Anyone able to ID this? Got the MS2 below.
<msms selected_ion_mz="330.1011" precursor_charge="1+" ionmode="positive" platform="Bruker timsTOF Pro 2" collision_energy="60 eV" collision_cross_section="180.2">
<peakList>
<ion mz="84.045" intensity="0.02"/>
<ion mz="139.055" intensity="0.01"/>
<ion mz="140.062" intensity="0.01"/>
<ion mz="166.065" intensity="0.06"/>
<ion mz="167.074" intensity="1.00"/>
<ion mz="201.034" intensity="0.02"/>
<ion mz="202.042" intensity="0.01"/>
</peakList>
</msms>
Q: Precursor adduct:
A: [M+H]+
Q: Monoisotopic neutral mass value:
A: 329.0931
Q: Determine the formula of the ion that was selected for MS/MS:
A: C17H17ClN3O2+
Q: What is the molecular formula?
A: C17H16ClN3O2
Q: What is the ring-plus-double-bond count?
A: 11
Q: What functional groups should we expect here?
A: amide, lactam, benzene ring, pyridine, aryl chloride
Q: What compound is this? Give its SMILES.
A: O=C1CCC(C(=O)NC(c2cccc(Cl)c2)c2ccccn2)N1
